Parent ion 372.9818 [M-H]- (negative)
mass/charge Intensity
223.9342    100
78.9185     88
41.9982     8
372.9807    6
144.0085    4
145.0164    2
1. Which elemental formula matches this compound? C16H11BrN2O4
2. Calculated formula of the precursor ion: C16H10BrN2O4-
3. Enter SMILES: COc1cccc(C(=O)NN2C(=O)c3ccc(Br)cc3C2=O)c1
4. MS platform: Orbitrap ID-X, MSn scans merged into one pseudo-MS2
5. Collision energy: stepped or merged NCE 20/30/40/60
